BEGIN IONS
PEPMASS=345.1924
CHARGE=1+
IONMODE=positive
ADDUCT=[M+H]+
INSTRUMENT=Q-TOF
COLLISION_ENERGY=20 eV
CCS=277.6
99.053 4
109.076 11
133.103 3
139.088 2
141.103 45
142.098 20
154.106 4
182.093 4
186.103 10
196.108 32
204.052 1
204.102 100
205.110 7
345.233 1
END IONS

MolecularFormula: C18H24N4O3
What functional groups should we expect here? amide, benzene ring
What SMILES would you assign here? CCc1noc(CN(C)C(=O)c2ccccc2NC(=O)C(C)(C)C)n1
